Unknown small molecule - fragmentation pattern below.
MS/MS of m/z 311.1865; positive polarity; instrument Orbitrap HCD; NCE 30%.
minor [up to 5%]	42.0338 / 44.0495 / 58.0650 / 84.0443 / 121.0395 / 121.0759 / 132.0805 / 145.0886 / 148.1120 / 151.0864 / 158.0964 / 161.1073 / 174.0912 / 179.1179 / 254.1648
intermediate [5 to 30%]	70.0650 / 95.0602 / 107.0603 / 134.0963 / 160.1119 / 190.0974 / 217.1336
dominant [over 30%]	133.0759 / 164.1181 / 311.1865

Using [M+H]+, the arithmetic 311.1865 - 1.0073 gives 310.1792 Da for M.
At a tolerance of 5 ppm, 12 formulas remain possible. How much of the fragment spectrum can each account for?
C18H22N4O -0.4 ppm, 100%
C8H20F2N10O +0.8 ppm, 59%
C15H23FN4O2 -4.1 ppm, 99%
C11H19FN10 +4.5 ppm, 88%
Parsimony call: C18H22N4O (-0.4 ppm, RDBE 10) beats C15H23FN4O2, which covers the fragments equally but needs more heteroatom kinds.
Main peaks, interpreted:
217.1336 C13H17N2O+, loss of C5H6N2
190.0974 C10H12N3O+, loss of C8H11N
164.1181 C9H14N3+, loss of C9H9NO
133.0759 C8H9N2+, loss of C10H14N2O
107.0603 C6H7N2+, loss of C12H16N2O
95.0602 C5H7N2+, loss of C13H16N2O
70.0650 C4H8N+, loss of C14H15N3O
Pieces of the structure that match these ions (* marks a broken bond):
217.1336 *CC(C*)N(C)C(=O)Nc1ccc(C)c(C)c1
190.0974 *C(=O)N(C)C1CN(c2ccccn2)C1
164.1181 *N(C)C1CN(c2ccccn2)C1
133.0759 *C1CN(c2ccccn2)C1
ID: Cc1ccc(NC(=O)N(C)C2CN(c3ccccn3)C2)cc1C  FORMULA: C18H22N4O
